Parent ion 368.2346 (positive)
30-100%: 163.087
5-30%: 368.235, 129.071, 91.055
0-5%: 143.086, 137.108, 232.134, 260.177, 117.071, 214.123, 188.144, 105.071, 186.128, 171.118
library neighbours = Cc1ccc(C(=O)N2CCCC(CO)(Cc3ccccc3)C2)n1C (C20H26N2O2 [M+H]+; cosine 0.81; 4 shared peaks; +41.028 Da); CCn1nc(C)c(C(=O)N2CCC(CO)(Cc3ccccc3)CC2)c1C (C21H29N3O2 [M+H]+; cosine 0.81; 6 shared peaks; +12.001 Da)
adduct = [M+H]+
candidate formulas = C14H34ClN7S (-3.2 ppm), C22H29N3O2 (+3.7 ppm), C17H35FNO4P (-3.9 ppm); 30 CHNOPSFCl formulas within 10 ppm
formula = C22H29N3O2
smiles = Cn1nc2c(c1C(=O)N1CCCC(CO)(Cc3ccccc3)C1)CCCC2
instrument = Bruker timsTOF Pro 2
collision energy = 40 eV
ccs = 183.9
